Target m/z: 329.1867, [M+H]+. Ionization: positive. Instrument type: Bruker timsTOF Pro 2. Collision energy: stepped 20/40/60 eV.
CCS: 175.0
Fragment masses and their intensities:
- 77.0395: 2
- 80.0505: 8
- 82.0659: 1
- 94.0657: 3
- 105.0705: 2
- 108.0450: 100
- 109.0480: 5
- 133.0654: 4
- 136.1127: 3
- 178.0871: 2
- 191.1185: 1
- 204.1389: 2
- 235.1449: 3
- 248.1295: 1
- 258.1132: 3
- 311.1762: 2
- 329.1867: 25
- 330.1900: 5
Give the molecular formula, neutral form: C19H24N2O3. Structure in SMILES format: CC1(C)CN(C(=O)c2cccn2C)CC(COc2ccccc2)O1.
